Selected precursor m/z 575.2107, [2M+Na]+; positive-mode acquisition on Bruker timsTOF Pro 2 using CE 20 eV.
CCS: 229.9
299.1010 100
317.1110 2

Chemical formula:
C14H16N2O4
RDBE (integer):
8
